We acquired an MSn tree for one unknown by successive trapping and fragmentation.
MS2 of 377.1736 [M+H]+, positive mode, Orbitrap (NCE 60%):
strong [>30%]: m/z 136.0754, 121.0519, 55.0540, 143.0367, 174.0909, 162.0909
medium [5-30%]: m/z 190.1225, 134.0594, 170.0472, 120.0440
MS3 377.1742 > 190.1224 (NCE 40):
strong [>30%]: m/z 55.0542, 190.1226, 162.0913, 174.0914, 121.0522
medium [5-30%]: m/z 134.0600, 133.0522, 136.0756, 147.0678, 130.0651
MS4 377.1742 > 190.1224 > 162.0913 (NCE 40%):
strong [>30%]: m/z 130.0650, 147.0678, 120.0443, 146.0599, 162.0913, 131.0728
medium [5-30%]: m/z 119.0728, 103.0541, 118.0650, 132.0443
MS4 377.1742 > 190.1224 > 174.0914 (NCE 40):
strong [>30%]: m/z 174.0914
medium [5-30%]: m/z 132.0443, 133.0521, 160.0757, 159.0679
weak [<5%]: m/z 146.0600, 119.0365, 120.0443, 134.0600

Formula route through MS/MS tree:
C19H26ClN4O2+ -(C7H10ClN3O)-> C12H16NO+ -(C2H4)-> C10H12NO+
C19H26ClN4O2+ -(C7H10ClN3O)-> C12H16NO+ -(CH4)-> C11H12NO+
1. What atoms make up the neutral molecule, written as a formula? C19H25ClN4O2
2. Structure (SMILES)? n1(CC(=O)NC2CCN(c3ccccc3OC)CC2)nc(C)c(Cl)c1C
